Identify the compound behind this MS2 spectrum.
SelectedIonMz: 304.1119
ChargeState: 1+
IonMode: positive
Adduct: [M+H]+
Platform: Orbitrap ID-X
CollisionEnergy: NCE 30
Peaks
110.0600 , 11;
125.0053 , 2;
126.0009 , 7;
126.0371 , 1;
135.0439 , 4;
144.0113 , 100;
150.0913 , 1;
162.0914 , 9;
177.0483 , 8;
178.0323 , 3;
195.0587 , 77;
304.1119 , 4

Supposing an [M+H]+ ion, M works out to 304.1119 - 1.0073 = 303.1046 Da.
21 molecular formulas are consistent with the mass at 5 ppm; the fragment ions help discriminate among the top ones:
C15H17N3O2S +1.6 ppm, 100%
C12H18FN3O3S -2.2 ppm, 100%
C10H12F3N7O -3.0 ppm, 55%
C13H22NO3PS -3.9 ppm, 62%
C14H22ClNO2S -4.5 ppm, 61%
Tied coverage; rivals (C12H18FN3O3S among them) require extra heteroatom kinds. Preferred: C15H17N3O2S, +1.6 ppm, RDBE 9.
Breaking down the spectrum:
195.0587 C9H11N2OS+, loss of C6H7NO
177.0483 C9H9N2S+, loss of C6H9NO2
162.0914 C10H12NO+, loss of C5H6N2OS
126.0009 C5H4NOS+, loss of C10H14N2O
110.0600 C6H8NO+, loss of C9H10N2OS
Each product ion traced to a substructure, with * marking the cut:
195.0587 *C1CCN(C(=O)c2csc(C)n2)C1
162.0914 *CCC(C*)Oc1ccc(C)cn1
126.0009 *C(=O)c1csc(C)n1
110.0600 *Oc1ccc(C)cn1
Match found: C15H17N3O2S / Cc1ccc(OC2CCN(C(=O)c3csc(C)n3)C2)nc1
WARNING: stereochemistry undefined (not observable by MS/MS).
